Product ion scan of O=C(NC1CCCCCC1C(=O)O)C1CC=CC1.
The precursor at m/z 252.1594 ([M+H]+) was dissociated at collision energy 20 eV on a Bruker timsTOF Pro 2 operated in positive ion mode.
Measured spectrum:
m/z | интенсивность
--- | ---
123.0808 | 100
234.1496 | 72
140.1073 | 52
158.1179 | 19
95.0857 | 14
252.1591 | 11
67.0542 | 5
95.0490 | 5
112.0759 | 4
